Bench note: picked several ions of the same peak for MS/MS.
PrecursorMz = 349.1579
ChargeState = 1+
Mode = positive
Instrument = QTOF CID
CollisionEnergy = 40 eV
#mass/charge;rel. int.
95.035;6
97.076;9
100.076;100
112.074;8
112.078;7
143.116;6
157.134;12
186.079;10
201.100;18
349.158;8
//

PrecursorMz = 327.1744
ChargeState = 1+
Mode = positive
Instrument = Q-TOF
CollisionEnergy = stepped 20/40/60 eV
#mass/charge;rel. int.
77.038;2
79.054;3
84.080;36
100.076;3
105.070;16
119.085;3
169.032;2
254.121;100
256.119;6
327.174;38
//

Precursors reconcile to 326.1687 from 349.1579 as [M+Na]+; 326.1671 from 327.1744 as [M+H]+.
Formula	C16H26N2O3S
Fragments	from the [M+Na]+ precursor, 157.134 C8H17N2O+, 112.078 C6H10NO+, 100.076 C5H10NO+, 97.076 C5H9N2+, 95.035 C3H6NNaO+
Smiles	CCNC(=O)CN(CC)CCS(=O)(=O)c1cc(C)ccc1C
